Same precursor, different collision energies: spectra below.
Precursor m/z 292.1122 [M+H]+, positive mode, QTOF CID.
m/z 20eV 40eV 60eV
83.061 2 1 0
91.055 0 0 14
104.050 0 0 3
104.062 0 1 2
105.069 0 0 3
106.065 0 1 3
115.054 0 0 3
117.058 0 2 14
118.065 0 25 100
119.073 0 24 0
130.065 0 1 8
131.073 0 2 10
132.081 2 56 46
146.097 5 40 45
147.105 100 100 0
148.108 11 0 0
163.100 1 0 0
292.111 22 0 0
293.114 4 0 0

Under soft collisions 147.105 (C10H13N+) leads; under hard collisions 118.065 (C8H8N+) leads.
Question: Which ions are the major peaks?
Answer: 147.105 C10H13N+, 146.097 C10H12N+, 132.081 C9H10N+, 131.073 C9H9N+, 119.073 C8H9N+, 118.065 C8H8N+, 117.058 C8H7N+, 91.055 C7H7+
Question: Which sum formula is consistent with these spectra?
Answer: C14H17N3O2S
Question: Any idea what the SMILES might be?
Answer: Cn1cnc(S(=O)(=O)N2CCCCc3ccccc32)c1
